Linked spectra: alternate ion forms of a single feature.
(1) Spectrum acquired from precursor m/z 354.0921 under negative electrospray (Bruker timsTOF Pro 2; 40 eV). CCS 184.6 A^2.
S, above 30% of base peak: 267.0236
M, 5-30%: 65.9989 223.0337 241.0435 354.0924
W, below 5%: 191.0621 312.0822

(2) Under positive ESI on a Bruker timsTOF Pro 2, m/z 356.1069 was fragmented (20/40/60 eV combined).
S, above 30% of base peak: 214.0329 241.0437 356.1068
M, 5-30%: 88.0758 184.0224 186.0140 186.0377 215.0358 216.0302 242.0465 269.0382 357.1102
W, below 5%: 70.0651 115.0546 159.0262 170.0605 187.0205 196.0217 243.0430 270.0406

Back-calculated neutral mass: 355.0994 from 354.0921 as [M-H]-; 355.0996 from 356.1069 as [M+H]+.
Molecular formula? C18H17N3O3S. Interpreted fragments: from the [M+H]+ precursor, 269.0382 C14H9N2O2S+; 241.0437 C13H9N2OS+; 186.0140 C9H4N3S+; 88.0758 C4H10NO+. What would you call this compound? 2-[2-(morpholin-4-yl)-2-oxoethyl]-5-phenyl-3H,4H-thieno[2,3-d]pyrimidin-4-one. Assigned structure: O=C(Cc1nc2scc(-c3ccccc3)c2c(=O)[nH]1)N1CCOCC1.
